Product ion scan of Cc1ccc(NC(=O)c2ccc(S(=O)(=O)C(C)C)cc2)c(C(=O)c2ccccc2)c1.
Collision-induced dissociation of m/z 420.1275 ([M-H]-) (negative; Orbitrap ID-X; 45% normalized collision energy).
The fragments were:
strong (>30%): 183.047 [C9H11O2S-] 313.110 [C21H15NO2-] 345.100
medium (5-30%): 63.962 [O2S-] 139.993 [C6H4O2S-] 141.001 [C6H5O2S-] 236.070 [C15H10NO2-] 238.086 [C15H12NO2-] 314.118 [C21H16NO2-] 378.080 [C21H16NO4S-] 420.127 [C24H22NO4S-]
weak (<5%): 107.017 [C3H7O2S-]
